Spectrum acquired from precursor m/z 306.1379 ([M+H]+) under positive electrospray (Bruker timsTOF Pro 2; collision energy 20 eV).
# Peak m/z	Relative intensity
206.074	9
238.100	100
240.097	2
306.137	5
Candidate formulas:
C16H20ClN3O (+3.7 ppm), C9H14F3N9 (-5.9 ppm), C11H17F6N3 (-6.7 ppm), C12H24N3O2PS (-6.8 ppm); 28 CHNOPSFCl formulas within 10 ppm
Deduce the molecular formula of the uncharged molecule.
C16H20ClN3O
Fragment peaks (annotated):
238.100 C13H17ClNO+; 206.074 C12H13ClN+
Which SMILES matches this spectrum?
COC1CC(c2ncc[nH]2)N(CCc2cccc(Cl)c2)C1
